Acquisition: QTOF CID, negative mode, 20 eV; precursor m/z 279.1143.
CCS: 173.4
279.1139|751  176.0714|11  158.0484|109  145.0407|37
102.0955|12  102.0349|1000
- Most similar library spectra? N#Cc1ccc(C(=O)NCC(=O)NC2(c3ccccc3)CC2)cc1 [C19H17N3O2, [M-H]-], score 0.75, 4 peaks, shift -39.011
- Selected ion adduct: [M-H]-
- Determine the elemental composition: C17H16N2O2
- What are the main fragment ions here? 158.0484 C9H6N2O-; 145.0407 C8H5N2O-; 102.0349 C7H4N-
- How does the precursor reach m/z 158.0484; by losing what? C8H9O
- Connectivity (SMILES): O=C(NCCc1ccc(OC)cc1)c1ccc(C#N)cc1
